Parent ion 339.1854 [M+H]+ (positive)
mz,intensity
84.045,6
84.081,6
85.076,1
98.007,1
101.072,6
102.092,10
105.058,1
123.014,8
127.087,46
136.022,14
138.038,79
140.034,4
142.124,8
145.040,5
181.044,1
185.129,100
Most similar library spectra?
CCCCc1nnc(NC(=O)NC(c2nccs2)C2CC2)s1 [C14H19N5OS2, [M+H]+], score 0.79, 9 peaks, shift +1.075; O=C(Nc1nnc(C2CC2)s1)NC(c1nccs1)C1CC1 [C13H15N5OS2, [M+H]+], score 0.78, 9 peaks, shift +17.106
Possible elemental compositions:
C16H26N4O2S (+1.4 ppm), C13H25ClF2N6 (-4.7 ppm), C13H22N8O3 (-9.9 ppm); 36 CHNOPSFCl formulas within 10 ppm
What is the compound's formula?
C16H26N4O2S
Major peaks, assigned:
185.129 C9H17N2O2+; 142.124 C8H16NO+; 138.038 C7H8NS+; 136.022 C7H6NS+; 127.087 C6H11N2O+; 123.014 C6H5NS+; 102.092 C5H12NO+; 101.072 C4H9N2O+
Candidate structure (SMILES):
CC(CNC(=O)NC(c1nccs1)C1CC1)N1CCOCC1C
Which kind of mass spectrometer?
Bruker timsTOF Pro 2
Which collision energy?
40 eV
CCS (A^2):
179.4
